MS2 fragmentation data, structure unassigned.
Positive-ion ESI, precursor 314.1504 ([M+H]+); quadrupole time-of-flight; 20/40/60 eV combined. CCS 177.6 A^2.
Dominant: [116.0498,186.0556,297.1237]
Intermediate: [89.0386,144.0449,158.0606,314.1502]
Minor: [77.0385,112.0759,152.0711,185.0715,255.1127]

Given [M+H]+, one obtains M = 314.1504 - 1.0073 = 313.1431 Da.
My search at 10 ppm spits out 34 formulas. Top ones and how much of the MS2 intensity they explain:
C8H21FN7O3P +1.2 ppm, 69%
C17H19N3O3 +1.5 ppm, 100%
C11H20N7O2P +4.8 ppm, 68%
C10H16FN9O2 +6.5 ppm, 77%
Highest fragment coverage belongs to C17H19N3O3, which deviates by +1.5 ppm and has RDBE 10.
Candidate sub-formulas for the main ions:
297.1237 C17H17N2O3+, loss of ammonia (H3N)
186.0556 C11H8NO2+, loss of C6H12N2O
185.0715 C11H9N2O+, loss of C6H11NO2
158.0606 C10H8NO+, loss of C7H12N2O2
144.0449 C9H6NO+, loss of C8H14N2O2
116.0498 C8H6N+, loss of C9H14N2O3
Structural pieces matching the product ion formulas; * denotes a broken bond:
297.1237 *C(=O)C1CCC(NC(=O)c2nc(-c3ccccc3)oc2C)C1
186.0556 *C(=O)c1nc(-c2ccccc2)oc1C
158.0606 *c1nc(-c2ccccc2)oc1C
144.0449 *c1nc(-c2ccccc2)oc1*
Assigned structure c1ccccc1-c1nc(C(=O)NC2CCC(C(N)=O)C2)c(C)o1; molecular formula C17H19N3O3.
